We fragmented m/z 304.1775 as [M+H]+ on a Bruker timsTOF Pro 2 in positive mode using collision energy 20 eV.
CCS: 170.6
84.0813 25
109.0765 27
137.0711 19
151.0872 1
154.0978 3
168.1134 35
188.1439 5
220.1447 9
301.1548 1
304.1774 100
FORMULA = C15H21N5O2
PRECURSOR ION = C15H22N5O2+
FRAGMENTS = 220.1447 C12H18N3O+, 168.1134 C8H14N3O+, 137.0711 C7H9N2O+, 109.0765 C6H9N2+, 84.0813 C5H10N+
SMILES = Cc1c(CC(=O)NC2CCCC2Oc2cn[nH]c2)cnn1C
